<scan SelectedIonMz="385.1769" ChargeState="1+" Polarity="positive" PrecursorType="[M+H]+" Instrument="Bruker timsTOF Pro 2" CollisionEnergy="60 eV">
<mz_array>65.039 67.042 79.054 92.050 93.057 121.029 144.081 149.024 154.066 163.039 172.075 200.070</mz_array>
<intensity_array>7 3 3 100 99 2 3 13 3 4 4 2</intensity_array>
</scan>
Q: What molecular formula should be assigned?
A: C21H24N2O5
Q: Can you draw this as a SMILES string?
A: c1cc(OCc2cccnc2)c(OCC)cc1C(=O)N1CCC(C(=O)O)CC1
